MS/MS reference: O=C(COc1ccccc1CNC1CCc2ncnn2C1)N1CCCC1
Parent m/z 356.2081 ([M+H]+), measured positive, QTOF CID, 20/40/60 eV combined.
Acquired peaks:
major: [84.0821; 91.0555; 121.0658; 190.1235; 218.1181; 356.2084]
moderate: [112.0765]
